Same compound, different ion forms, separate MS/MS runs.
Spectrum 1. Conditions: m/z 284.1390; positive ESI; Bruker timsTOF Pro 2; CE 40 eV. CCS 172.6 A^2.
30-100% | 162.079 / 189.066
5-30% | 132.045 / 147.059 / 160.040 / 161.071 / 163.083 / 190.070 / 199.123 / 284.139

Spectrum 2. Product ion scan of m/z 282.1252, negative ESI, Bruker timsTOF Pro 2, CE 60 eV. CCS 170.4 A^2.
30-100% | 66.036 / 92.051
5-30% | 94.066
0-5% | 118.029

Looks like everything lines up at 283.1317 from 284.1390 as [M+H]+; 283.1325 from 282.1252 as [M-H]- neutral.
Predicted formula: C16H17N3O2
Which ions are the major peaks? from the [M-H]- precursor, 94.066 C6H8N-, 92.051 C6H6N-, 66.036 C4H4N-
Identify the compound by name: 1-cyano-N-(2-methyl-1-oxo-2,3-dihydro-1H-isoindol-4-yl)cyclopentane-1-carboxamide
Enter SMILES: CN1Cc2c(NC(=O)C3(C#N)CCCC3)cccc2C1=O
